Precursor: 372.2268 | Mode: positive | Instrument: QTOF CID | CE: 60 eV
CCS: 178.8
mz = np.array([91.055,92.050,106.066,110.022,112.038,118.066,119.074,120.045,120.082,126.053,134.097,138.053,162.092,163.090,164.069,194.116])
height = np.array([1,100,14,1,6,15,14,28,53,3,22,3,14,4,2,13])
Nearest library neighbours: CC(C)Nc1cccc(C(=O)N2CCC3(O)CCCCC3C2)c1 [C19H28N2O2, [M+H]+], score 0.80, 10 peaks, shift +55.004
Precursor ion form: [M+H]+
Chemical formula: C19H28F3N3O
Write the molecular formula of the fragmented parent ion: C19H29F3N3O+
Fragmentation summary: 194.116 C9H15F3N+; 162.092 C10H12NO+; 138.053 C5H7F3N+; 120.045 C7H6NO+; 112.038 C3H5F3N+
Mass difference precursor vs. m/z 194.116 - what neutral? C10H14N2O
Putative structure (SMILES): CC(C)C(C(=O)NCCC1CCN(CC(F)(F)F)CC1)c1cccnc1
